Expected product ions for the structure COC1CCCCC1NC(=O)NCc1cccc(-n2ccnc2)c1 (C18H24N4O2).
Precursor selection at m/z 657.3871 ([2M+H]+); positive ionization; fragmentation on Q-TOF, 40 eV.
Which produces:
m/e	norm. int.
130.1219	0.03
200.0829	0.10
329.1975	1.00
Ion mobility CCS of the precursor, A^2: 252.2
